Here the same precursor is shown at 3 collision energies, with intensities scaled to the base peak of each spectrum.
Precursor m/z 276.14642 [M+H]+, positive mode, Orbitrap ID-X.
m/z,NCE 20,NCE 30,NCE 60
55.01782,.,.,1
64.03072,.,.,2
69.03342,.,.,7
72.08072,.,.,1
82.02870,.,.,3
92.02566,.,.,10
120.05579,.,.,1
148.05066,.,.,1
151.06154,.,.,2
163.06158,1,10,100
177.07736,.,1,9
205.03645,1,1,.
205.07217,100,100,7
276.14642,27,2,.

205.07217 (C9H9N4O2+) is most intense at low collision energy but is overtaken by 163.06158 (C7H7N4O+) at high collision energy.
Question: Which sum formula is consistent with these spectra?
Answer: C13H17N5O2
Question: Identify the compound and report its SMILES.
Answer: COc1ccc2nnc(CCC(=O)N3CCCC3)n2n1
